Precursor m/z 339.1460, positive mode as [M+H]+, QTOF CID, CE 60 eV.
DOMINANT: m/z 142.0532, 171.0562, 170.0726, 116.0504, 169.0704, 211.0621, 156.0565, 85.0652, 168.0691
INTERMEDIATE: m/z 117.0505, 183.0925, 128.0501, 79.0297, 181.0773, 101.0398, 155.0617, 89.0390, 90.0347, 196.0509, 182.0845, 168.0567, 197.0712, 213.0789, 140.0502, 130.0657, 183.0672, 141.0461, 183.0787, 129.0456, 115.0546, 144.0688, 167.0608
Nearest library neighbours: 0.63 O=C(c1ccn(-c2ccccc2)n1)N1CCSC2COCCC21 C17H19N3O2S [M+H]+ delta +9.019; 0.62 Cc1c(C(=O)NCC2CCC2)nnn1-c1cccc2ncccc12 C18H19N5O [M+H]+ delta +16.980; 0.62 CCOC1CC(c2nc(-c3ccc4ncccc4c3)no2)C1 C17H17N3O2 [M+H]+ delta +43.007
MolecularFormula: C18H18N4O3
What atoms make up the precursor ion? C18H19N4O3+
Give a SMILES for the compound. n1oc(CC2(COC)CC2)nc1-c1ccc(Oc2ncccn2)cc1
